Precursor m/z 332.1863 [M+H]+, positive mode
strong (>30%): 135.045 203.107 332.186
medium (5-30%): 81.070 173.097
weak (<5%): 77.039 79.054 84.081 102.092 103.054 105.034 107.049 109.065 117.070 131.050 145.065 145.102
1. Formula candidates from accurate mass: C12H25N7O2S (-0.1 ppm), C11H27ClFN5O3 (+1.1 ppm), C16H26FNO5 (-1.4 ppm), C19H25NO4 (+2.0 ppm), C17H27F2NOS (+2.7 ppm); 26 CHNOPSFCl formulas within 10 ppm
2. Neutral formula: C19H25NO4
3. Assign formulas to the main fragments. 203.107 C13H15O2+, 173.097 C12H13O+, 145.065 C10H9O+, 135.045 C8H7O2+, 84.081 C5H10N+, 81.070 C6H9+, 79.054 C6H7+, 77.039 C6H5+
4. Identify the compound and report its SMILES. O=C(N1CCC(O)CC1)C1(c2ccc3c(c2)OCO3)CCCCC1
5. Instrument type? Bruker timsTOF Pro 2
6. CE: stepped 20/40/60 eV
7. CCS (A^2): 175.4
